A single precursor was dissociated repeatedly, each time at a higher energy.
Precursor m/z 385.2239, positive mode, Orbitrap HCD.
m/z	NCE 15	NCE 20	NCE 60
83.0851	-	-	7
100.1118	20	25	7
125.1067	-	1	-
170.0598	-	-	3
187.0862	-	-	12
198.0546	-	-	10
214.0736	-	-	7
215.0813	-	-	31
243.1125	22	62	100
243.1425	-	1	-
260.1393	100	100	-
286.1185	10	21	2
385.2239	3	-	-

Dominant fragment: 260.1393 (C14H18N3O2+) at low energy, 243.1125 (C14H15N2O2+) at high energy.
ADDUCT	[M+H]+
FRAGMENTS	286.1185 C15H16N3O3+, 260.1393 C14H18N3O2+, 243.1125 C14H15N2O2+, 215.0813 C12H11N2O2+, 187.0862 C11H11N2O+, 100.1118 C6H14N+
FORMULA	C21H28N4O3
SMILES	CCOc1ccc(-c2ccc(=O)n(CCNC(=O)NC3CCCCC3)n2)cc1
